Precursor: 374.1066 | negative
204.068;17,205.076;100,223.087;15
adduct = [M+Cl]-
neutral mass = 339.1372
formula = C22H17N3O
smiles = Cc1cccc(NC(=O)c2cc(-c3ccncc3)nc3ccccc23)c1
instrument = Orbitrap ID-X
collision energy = NCE 60%
